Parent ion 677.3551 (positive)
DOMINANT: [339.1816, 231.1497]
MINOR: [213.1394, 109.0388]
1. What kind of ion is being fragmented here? [2M+H]+
2. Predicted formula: C19H22N4O2
3. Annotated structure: Cc1[nH]ncc1C(=O)N1CC(CCN2CCCC2=O)c2ccccc21
4. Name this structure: 1-{2-[1-(5-methyl-1H-pyrazole-4-carbonyl)-2,3-dihydro-1H-indol-3-yl]ethyl}pyrrolidin-2-one
5. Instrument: Bruker timsTOF Pro 2
6. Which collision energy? 40 eV
7. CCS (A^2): 261.5
